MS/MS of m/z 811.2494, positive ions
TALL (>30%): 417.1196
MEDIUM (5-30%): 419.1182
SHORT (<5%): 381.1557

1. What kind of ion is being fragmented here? [2M+Na]+
2. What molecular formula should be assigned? C19H23ClN2O5
3. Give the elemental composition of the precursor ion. C38H46Cl2N4NaO10+
4. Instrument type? Bruker timsTOF Pro 2
5. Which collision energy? 20/40/60 eV combined
6. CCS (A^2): 270.7
